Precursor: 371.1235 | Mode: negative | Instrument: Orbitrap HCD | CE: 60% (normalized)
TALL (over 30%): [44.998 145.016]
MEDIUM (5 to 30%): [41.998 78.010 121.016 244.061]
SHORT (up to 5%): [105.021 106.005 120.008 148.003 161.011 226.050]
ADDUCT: [M+HCOO]-
FORMULA: C18H18N2O4
FRAGMENTS: 145.016 C8H3NO2-, 121.016 C6H3NO2-, 41.998 CNO-
GROUPS: amide, imide, benzene ring, furan
SMILES: CC(C)CNC(=O)c1ccc2c(c1)C(=O)N(Cc1ccco1)C2=O
